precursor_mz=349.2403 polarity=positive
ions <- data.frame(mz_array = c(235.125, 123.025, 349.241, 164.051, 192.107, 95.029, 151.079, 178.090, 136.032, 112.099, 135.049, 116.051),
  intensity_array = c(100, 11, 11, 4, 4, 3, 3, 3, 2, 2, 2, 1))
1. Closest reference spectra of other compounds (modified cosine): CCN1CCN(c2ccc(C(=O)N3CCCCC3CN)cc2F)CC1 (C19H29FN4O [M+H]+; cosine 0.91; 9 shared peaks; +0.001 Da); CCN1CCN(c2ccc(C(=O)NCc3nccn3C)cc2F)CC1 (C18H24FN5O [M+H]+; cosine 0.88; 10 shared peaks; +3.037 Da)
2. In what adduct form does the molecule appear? [M+H]+
3. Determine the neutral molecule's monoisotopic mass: 348.2325
4. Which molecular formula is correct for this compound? C19H29FN4O
5. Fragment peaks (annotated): 235.125 C13H16FN2O+; 192.107 C11H13FN2+; 164.051 C9H7FNO+; 123.025 C7H4FO+
6. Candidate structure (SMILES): CCN1CCN(c2ccc(C(=O)N(C)C3CCNCC3)cc2F)CC1
7. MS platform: Bruker timsTOF Pro 2
8. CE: 20/40/60 eV combined
9. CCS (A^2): 282.0
